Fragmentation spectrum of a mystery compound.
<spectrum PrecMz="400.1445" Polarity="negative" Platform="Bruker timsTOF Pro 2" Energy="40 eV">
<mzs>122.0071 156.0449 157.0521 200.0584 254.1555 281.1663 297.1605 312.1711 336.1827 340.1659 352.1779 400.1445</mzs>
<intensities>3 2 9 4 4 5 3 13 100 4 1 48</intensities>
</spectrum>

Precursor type [M-H]-; M(neutral) = 400.1445 + 1.0073 = 401.1518 Da.
We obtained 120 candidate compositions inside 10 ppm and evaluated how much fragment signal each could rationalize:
C19H23N5O3S -1.0 ppm, 100%
C15H27F3N3O2PS +1.0 ppm, 99%
C13H24N9O2PS +1.6 ppm, 100%
Coverage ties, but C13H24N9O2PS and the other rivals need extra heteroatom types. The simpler C19H23N5O3S is right (-1.0 ppm; RDBE 11).
Breaking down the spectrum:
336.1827 C19H22N5O-, loss of sulfur dioxide (O2S)
254.1555 C17H20NO-, loss of C2H2N4O2S
200.0584 C9H6N5O-, loss of C10H16O2S
157.0521 C8H5N4-, loss of C11H17NO3S
Matched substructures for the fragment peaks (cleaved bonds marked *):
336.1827 *Nc1ncnn1-c1ccc(C(=O)NC2CCCCC23CCCC3)cc1*
254.1555 *c1ccc(C(=O)NC2CCCCC23CCCC3)cc1*
Candidate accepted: O=C(NC1CCCCC12CCCC2)c1ccc2c(c1)S(=O)(=O)Nc1ncnn1-2, C19H23N5O3S.
